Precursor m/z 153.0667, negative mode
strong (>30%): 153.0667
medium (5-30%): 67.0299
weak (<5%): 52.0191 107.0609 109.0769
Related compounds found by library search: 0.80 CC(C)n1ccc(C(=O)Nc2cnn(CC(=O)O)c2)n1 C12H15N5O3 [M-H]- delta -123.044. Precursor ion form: [M-H]-. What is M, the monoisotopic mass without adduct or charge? 154.0742. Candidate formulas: C7H10N2O2 (-1.6 ppm). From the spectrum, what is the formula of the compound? C7H10N2O2. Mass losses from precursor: CO2 (carbon dioxide) to 109.0769. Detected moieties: carboxylic acid, pyrazole. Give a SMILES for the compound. O=C(O)C(CC)n1cccn1. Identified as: 2-(1H-pyrazol-1-yl)butanoic acid. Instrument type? Orbitrap ID-X. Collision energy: stepped or merged NCE 20/30/60.
